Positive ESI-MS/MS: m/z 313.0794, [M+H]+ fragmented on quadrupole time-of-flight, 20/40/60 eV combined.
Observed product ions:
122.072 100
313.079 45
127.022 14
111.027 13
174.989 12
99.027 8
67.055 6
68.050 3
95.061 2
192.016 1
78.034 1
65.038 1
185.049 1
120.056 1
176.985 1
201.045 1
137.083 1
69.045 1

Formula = C12H16N4O2S2
Groups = sulfonamide; thiophene
Smiles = Cc1cc(S(=O)(=O)NC2CCCn3ncnc32)sc1C
